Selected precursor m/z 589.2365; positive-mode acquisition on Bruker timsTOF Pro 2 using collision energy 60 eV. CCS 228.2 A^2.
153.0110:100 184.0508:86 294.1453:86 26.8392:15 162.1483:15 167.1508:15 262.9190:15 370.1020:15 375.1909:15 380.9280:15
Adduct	[2M+H]+
Formula	C15H19ClN2O2
Fragments	153.0110 C8H6ClO+
Smiles	Cc1ccc(C(=O)N(C)C2CCCCNC2=O)c(Cl)c1
